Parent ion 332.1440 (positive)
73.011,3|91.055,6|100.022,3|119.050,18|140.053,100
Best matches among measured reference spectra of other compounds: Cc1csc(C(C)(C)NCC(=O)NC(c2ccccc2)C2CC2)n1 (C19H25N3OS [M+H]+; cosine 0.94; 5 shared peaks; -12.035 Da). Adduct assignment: [M+H]+. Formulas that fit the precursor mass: C15H26NO3PS (-1.1 ppm), C17H21N3O2S (+3.9 ppm), C10H22FN3O8 (-7.2 ppm), C11H24Cl2FN5O (+7.6 ppm), C18H22NO3P (+9.0 ppm); 52 CHNOPSFCl formulas within 10 ppm. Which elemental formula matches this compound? C17H21N3O2S. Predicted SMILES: N(CC(=O)NC(C)(C)c1ncc(C)s1)C(=O)c1ccccc1C. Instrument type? Bruker timsTOF Pro 2. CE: 40 eV. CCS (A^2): 176.5.
